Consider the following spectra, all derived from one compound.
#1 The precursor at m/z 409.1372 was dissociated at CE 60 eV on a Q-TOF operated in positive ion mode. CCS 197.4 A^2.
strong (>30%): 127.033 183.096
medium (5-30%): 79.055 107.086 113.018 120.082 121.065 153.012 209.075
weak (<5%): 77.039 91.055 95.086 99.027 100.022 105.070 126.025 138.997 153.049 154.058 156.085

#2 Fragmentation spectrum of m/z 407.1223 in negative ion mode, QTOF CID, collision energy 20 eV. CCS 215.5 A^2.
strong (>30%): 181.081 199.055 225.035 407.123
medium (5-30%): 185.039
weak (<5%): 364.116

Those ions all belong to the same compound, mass 408.1299 from 409.1372 as [M+H]+; 408.1296 from 407.1223 as [M-H]-.
Deduce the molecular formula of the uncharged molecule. C18H24N4O3S2
Peak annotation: from the [M+H]+ precursor, 209.075 C10H13N2OS+; 183.096 C9H15N2S+; 127.033 C5H7N2S+; 120.082 C8H10N+; 113.018 C4H5N2S+
Connectivity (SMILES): CCC1CCc2nc(NC(=O)NCc3ccc(S(N)(=O)=O)cc3C)sc2C1
